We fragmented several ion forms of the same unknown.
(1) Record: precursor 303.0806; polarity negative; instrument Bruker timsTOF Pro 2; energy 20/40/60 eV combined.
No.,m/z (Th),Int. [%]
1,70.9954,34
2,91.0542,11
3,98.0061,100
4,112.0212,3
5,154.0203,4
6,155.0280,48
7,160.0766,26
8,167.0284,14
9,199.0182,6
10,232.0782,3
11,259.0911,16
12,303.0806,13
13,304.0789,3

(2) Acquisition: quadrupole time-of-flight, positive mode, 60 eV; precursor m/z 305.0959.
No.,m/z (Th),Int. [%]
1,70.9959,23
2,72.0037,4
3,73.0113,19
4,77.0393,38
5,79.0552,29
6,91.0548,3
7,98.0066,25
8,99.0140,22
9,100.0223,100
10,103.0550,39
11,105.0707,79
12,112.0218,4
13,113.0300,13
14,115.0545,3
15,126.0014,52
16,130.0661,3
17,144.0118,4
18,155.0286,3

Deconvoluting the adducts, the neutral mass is 304.0879 from 303.0806 as [M-H]-, 304.0886 from 305.0959 as [M+H]+.
Elemental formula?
C15H16N2O3S
Assign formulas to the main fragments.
from the [M-H]- precursor, 259.0911 C14H15N2OS-, 167.0284 C7H7N2OS-, 160.0766 C10H10NO-, 155.0280 C6H7N2OS-, 98.0061 C4H4NS-
Can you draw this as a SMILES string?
Cc1ncsc1C(=O)N(CCc1ccccc1)CC(=O)O
